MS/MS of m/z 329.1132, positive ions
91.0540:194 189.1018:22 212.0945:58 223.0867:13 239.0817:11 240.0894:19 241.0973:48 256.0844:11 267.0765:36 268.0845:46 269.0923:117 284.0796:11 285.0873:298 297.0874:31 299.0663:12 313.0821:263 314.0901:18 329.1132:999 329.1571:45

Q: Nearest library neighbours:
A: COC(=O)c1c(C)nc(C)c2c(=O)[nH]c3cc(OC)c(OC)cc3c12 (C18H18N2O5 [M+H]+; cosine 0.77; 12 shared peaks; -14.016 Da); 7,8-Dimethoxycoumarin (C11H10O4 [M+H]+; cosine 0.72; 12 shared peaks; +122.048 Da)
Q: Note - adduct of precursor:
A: [M+H]+
Q: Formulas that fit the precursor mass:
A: C17H16N2O5 (0.0 ppm), C13H12F4N6 (-0.1 ppm), C8H18F2N8S2 (-1.4 ppm), C10H13F5N6O (-3.6 ppm), C13H23F2O3PS (-4.4 ppm); 34 CHNOPSFCl formulas within 5 ppm
Q: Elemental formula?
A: C17H16N2O5
Q: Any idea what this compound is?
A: 8,9-dimethoxy-2,4-dimethyl-5-oxo-5,6-dihydrobenzo[c][2,7]naphthyridine-1-carboxylic acid
Q: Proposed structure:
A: COc1cc2nc(O)c3c(C)nc(C)c(C(=O)O)c3c2cc1OC
Q: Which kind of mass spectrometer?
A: Orbitrap ID-X
Q: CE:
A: NCE 20/60 merged
